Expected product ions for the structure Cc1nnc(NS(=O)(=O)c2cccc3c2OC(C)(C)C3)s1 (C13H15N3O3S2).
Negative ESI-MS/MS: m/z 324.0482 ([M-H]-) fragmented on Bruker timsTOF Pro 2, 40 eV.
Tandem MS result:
Tall (over 30%) at m/z 251.0503.
Medium (5 to 30%) at m/z 147.0816 [C10H11O-].
Short (up to 5%) at m/z 113.0053 [C5H5OS-],211.0439 [C10H11O3S-].
Ion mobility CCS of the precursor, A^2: 170.2
